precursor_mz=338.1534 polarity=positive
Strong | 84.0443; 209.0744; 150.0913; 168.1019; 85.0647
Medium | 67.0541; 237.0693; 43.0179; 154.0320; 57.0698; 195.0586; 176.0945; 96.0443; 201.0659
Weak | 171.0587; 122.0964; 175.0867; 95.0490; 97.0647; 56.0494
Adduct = [M+H]+
Formula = C16H23N3O3S
Precursor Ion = C16H24N3O3S+
Smiles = CC(C)c1cc(=O)n2c(n1)SCC2CC(=O)NCC1CCCO1
Instrument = Orbitrap ID-X
Collision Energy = NCE 60%
